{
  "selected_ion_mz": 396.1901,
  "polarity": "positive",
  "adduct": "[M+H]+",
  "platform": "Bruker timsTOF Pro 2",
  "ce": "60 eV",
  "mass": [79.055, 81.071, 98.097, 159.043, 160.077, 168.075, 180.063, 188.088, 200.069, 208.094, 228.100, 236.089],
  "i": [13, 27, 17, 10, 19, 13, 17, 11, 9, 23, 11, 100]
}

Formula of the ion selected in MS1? C20H25F3N3O2+. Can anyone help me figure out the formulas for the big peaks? 228.100 C12H13F3N+; 98.097 C6H12N+; 81.071 C6H9+. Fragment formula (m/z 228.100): C12H13F3N+. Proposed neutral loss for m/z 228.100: C8H12N2O2. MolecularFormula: C20H24F3N3O2. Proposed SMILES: CC12CC(CN1C(=O)NC(CN1CCCC1=O)c1cccc(C(F)(F)F)c1)C2.
